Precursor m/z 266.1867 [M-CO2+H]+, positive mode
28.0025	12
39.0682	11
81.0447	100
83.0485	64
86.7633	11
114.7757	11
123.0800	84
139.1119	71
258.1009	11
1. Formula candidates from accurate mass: C15H29ClFNS (-0.2 ppm), C15H23N3O4 (+1.3 ppm), C18H22F3N (-3.8 ppm), C16H24FN3S (+5.7 ppm); 21 CHNOPSFCl formulas within 10 ppm
2. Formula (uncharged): C15H23N3O4
3. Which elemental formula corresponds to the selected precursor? C14H24N3O2+
4. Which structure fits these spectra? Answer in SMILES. Cn1nc(C(C)(C)C)cc1NC(=O)C1(C(=O)O)CCOCC1
5. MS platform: Bruker timsTOF Pro 2
6. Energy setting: 60 eV
7. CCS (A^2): 170.9
